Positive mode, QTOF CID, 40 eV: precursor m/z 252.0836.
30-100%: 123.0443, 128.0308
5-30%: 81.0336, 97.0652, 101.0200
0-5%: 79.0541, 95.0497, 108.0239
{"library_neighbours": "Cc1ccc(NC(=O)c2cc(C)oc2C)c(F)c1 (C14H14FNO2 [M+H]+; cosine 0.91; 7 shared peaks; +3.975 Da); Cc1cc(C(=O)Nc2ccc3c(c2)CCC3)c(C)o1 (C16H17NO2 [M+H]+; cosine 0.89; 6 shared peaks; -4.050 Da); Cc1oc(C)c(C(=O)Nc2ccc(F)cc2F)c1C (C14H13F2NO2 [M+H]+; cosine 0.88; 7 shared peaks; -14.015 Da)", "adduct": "[M+H]+", "neutral_mass": "251.0758", "formula": "C13H11F2NO2", "groups": "amide; benzene ring; furan; aryl fluoride", "smiles": "O=C(Nc1ccc(F)cc1F)c1cc(C)oc1C"}
